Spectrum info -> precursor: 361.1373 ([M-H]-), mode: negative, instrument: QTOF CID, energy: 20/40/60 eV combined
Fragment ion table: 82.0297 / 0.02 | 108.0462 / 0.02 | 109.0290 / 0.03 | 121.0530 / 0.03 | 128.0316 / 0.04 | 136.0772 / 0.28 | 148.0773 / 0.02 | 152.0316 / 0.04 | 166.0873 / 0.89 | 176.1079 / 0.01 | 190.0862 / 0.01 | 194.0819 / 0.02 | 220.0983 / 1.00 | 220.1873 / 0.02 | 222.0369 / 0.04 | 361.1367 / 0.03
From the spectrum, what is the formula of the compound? C19H20F2N2O3. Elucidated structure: O=C(NC(C#C)C1CCOCC1)C1CC(=O)N(c2ccc(F)c(F)c2)C1.
